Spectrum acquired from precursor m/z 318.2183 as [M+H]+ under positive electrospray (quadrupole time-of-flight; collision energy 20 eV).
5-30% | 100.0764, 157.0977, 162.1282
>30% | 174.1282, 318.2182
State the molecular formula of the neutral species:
C18H27N3O2
Any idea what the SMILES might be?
COC1CNC(C(=O)NCc2ccccc2N2CCCCC2)C1
Record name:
(2R,4S)-4-methoxy-N-{[2-(piperidin-1-yl)phenyl]methyl}pyrrolidine-2-carboxamide
